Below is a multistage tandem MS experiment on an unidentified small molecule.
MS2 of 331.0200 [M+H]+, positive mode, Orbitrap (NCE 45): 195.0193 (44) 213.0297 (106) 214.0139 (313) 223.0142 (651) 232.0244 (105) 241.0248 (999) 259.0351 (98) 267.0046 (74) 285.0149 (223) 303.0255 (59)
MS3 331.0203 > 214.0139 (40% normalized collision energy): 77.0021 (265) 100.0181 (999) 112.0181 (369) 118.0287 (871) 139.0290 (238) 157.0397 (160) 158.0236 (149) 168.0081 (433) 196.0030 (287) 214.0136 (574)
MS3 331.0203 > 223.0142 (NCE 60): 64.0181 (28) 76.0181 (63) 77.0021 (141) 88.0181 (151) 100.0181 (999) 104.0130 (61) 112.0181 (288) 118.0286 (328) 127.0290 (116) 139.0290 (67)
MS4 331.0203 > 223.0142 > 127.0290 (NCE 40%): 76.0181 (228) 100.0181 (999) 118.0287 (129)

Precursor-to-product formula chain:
C14H7N2O8+ -(C3H3NO4)-> C11H4NO4+
C14H7N2O8+ -(C2H4O5)-> C12H3N2O3+
State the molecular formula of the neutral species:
C14H6N2O8
Which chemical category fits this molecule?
Pyrroloquinolines
Which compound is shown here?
pyrroloquinoline quinone
Structural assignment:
O=C(O)c1cc(C(=O)O)c2c(n1)C(=O)C(=O)c1cc(C(=O)O)[nH]c1-2
